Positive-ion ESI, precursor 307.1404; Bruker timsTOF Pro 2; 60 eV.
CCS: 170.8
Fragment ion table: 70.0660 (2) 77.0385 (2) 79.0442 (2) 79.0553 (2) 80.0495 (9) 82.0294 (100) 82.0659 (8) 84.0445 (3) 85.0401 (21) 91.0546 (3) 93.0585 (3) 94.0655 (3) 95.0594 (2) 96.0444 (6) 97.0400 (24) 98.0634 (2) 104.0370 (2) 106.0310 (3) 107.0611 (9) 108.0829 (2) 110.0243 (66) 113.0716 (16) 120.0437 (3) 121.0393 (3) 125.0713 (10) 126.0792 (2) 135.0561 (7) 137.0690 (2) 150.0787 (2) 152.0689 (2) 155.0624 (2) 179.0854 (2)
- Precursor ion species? [M+H]+
- Monoisotopic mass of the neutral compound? 306.1328
- Give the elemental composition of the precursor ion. C14H19N4O4+
- Which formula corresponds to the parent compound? C14H18N4O4
- Key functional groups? amide, pyrazole
- Proposed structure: O(c1cnn(CC)c1)C1COCC1NC(=O)c1ocnc1C
